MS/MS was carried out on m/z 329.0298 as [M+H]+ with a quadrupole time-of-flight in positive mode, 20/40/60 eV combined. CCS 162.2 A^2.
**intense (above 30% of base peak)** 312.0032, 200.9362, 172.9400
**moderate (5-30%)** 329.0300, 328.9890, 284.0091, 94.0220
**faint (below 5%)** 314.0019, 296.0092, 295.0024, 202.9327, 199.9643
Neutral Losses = H3N (ammonia) to 312.0032, CH3NO (formamide (or NH3 + CO)) to 284.0091
Formula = C13H14BrFN2O2
Groups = amide, benzene ring, piperidine, aryl fluoride, aryl bromide
Smiles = NC(=O)C1CCCN(C(=O)c2ccc(Br)c(F)c2)C1
